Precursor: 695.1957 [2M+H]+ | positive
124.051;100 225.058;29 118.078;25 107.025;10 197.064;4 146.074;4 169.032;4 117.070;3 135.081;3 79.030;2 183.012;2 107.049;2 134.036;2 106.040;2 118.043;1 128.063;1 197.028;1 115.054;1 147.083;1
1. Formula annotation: C16H17N3O4S
2. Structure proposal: c1ccc(C(=O)NC2(c3ccc(S(C)(=O)=O)cc3)CCOC2)nn1
3. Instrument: Bruker timsTOF Pro 2
4. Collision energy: 60 eV
5. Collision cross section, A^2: 237.8
